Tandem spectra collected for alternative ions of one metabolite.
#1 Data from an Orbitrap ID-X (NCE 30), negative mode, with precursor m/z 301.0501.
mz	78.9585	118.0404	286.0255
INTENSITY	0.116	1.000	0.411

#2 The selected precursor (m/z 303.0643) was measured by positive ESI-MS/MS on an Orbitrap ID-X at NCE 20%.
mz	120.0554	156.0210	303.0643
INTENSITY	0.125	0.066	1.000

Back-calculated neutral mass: 302.0574 from 301.0501 as [M-H]-; 302.0570 from 303.0643 as [M+H]+.
Q: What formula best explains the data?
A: C14H11ClN4O2
Q: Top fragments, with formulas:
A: from the [M+H]+ precursor, 156.0210 C7H7ClNO+; 120.0554 C6H6N3+
Q: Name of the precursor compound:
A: N-(3-chloro-4-methoxyphenyl)imidazo[1,2-b]pyridazine-6-carboxamide
Q: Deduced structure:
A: COc1ccc(NC(=O)c2ccc3nccn3n2)cc1Cl
